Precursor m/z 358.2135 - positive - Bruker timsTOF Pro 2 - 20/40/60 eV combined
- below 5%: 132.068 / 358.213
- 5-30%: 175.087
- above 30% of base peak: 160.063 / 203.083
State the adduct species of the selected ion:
[M+H]+
Which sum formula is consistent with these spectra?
C20H27N3O3
Note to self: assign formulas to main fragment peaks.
203.083 C11H11N2O2+; 175.087 C10H11N2O+; 160.063 C9H8N2O+; 132.068 C8H8N2+
What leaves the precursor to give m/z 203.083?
C9H17NO
Substructures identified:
amide, lactam, aniline nitrogen, benzene ring, piperidine
Structure, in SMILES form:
CC1C(=O)Nc2cc(C(=O)N3CCC(C4CCCO4)CC3)ccc2N1C
